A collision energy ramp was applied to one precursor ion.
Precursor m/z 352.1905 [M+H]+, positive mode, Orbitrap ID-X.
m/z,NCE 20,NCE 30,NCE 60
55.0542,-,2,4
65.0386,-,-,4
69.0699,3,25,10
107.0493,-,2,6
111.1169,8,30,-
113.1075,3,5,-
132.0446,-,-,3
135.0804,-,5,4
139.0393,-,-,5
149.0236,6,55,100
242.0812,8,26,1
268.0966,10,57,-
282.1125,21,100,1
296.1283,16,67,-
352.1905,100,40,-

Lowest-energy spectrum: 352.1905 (C22H26NO3+) on top. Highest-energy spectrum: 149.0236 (C8H5O3+) on top.
Q: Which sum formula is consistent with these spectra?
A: C22H25NO3
Q: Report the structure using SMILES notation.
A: CC1(C)CCC(C)(C)c2cc(NC(=O)c3ccc(C(=O)O)cc3)ccc21
Q: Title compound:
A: Tamibarotene
